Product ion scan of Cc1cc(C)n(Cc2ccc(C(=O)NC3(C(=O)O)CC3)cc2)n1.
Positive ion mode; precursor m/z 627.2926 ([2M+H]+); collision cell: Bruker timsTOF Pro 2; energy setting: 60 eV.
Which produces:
118.0423[1.00],129.0692[0.30],146.0977[0.95],172.0764[0.20],200.0723[0.84],213.1033[0.94],218.0737[0.12],218.0818[0.51],314.1486[0.16]
Ion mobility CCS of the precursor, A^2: 245.7
